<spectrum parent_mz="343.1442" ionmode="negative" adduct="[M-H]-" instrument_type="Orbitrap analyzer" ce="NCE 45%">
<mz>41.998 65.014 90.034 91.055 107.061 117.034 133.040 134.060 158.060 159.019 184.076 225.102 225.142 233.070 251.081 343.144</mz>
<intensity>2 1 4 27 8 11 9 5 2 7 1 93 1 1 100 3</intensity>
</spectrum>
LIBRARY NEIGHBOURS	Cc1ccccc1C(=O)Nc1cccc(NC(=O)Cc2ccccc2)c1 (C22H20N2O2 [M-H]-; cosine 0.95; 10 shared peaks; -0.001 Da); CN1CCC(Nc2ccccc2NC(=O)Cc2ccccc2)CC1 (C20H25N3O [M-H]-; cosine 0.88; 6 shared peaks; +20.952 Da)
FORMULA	C22H20N2O2
RDBE	14
SMILES	Cc1ccc(NC(=O)c2cccc(NC(=O)Cc3ccccc3)c2)cc1
